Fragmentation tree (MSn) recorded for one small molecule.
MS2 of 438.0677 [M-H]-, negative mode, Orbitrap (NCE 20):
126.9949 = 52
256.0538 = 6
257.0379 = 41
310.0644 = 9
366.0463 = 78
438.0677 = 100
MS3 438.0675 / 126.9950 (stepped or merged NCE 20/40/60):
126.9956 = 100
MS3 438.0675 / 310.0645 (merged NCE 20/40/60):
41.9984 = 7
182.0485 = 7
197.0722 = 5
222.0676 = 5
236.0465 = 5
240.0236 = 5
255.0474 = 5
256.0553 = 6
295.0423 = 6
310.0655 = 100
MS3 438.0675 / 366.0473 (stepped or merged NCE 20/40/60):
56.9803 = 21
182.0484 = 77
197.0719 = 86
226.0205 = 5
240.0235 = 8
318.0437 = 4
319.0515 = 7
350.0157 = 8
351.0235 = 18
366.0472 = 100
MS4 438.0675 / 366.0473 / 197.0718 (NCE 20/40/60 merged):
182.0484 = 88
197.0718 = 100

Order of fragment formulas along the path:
C22H17ClN3O3S-, minus C16H13N3O2S gives C6H4ClO-
C22H17ClN3O3S-, minus C3H4O2 gives C19H13ClN3OS-
formula	C22H18ClN3O3S
smiles	CC(Oc1cccc(Cl)c1)C(=O)Nc1ccc2c(c1)Sc1ncccc1C(=O)N2C
